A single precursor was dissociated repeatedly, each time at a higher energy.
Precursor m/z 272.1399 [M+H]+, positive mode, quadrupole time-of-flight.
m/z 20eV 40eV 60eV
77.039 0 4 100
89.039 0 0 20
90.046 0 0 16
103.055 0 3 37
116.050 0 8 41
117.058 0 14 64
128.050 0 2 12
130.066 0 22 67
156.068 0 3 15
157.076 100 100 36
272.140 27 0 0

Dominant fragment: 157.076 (C10H9N2+) at low energy, 77.039 (C6H5+) at high energy.
Question: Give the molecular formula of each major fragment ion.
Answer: 157.076 C10H9N2+, 156.068 C10H8N2+, 128.050 C9H6N+, 77.039 C6H5+
Question: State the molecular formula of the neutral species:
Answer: C15H17N3O2
Question: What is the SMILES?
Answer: O=C(O)C1CCN(Cc2ccn(-c3ccccc3)n2)C1
